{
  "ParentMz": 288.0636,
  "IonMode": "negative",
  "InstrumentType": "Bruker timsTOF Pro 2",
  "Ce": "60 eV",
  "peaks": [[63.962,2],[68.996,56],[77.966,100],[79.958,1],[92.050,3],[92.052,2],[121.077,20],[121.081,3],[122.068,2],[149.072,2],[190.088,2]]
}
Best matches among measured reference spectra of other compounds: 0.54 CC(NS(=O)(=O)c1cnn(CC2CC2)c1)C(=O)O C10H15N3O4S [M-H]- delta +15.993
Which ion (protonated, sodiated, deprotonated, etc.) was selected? [M-H]-
Empirical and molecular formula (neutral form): C8H14F3N3O3S
Resolved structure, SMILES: NS(=O)(=O)N1CCC(C(=O)NCC(F)(F)F)CC1
Compound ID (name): 1-sulfamoyl-N-(2,2,2-trifluoroethyl)piperidine-4-carboxamide
